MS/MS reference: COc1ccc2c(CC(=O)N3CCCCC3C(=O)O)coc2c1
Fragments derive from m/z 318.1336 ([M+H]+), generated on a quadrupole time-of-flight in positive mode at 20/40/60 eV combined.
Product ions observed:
m=161.0604 h=999 (C10H9O2+) | m=130.0870 h=877 (C6H12NO2+) | m=84.0820 h=626 (C5H10N+) | m=272.1285 h=289 (C16H18NO3+) | m=318.1342 h=237 (C17H20NO5+) | m=133.0656 h=153 (C9H9O+) | m=118.0426 h=107 (C8H6O+) | m=146.0373 h=80 (C9H6O2+) | m=90.0477 h=49 (C7H6+) | m=103.0554 h=38 (C8H7+) | m=128.0713 h=32 (C6H10NO2+) | m=77.0401 h=30 (C6H5+) | m=89.0394 h=26 (C7H5+) | m=300.1236 h=25 (C17H18NO4+) | m=189.0554 h=25 (C11H9O3+) | m=105.0713 h=23 (C8H9+) | m=79.0557 h=22 (C6H7+) | m=163.0760 h=21 (C10H11O2+)
